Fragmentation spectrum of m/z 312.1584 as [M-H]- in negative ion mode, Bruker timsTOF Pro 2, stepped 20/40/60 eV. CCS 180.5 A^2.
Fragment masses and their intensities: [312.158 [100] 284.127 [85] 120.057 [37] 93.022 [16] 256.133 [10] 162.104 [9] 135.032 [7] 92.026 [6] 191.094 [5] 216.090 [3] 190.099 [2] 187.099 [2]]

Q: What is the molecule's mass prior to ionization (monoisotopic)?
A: 313.1651
Q: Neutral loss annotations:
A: C2H4 (ethylene) to 284.127
Q: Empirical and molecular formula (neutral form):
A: C15H19N7O
Q: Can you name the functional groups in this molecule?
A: amide, aniline nitrogen, pyrrolidine, pyrimidine
Q: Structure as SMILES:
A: O=C(NC1(c2nnc[nH]2)CCC1)c1ccnc(N2CCCC2)n1
